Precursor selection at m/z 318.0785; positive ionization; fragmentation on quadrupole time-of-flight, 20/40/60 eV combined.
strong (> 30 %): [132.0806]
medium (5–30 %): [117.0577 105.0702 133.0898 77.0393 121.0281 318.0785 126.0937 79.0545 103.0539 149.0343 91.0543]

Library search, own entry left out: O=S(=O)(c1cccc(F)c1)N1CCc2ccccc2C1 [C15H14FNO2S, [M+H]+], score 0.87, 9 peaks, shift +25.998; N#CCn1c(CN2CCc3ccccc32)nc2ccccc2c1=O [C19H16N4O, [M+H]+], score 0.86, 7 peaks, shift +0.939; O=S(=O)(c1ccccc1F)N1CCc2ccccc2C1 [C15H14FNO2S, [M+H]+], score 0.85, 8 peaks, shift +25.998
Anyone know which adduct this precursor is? [M+H]+
Monoisotopic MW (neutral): 317.0722
Formula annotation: C16H15NO4S
Resolved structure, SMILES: O=S(=O)(c1cccc(C(=O)O)c1)N(CC=C)c1ccccc1
